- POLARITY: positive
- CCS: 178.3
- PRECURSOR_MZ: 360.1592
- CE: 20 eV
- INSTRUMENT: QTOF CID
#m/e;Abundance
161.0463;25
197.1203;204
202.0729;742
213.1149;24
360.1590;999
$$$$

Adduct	[M+H]+
Formula	C16H18FN7O2
Smiles	CN(CC1CC(F)CN1c1nnc(C)o1)C(=O)c1nccn2ccnc12
